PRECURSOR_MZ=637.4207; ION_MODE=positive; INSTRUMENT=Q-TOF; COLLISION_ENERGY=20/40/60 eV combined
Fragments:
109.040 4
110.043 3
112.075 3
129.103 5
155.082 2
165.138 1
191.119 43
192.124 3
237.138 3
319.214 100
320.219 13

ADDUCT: [2M+H]+
NEUTRAL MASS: 318.2056
PRECURSOR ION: C34H53N8O4+
FRAGMENTS: 319.214 C17H27N4O2+; 191.119 C11H15N2O+; 129.103 C6H13N2O+; 109.040 C5H5N2O+
FORMULA: C17H26N4O2
RDBE: 7
GROUPS: amide, pyrrolidine, pyrazole
SMILES: Cc1c(C(=O)N2CC(C)C(C(N)=O)C2)cnn1C1CCCCC1
NAME: (3S,4S)-1-(1-cyclohexyl-5-methyl-1H-pyrazole-4-carbonyl)-4-methylpyrrolidine-3-carboxamide
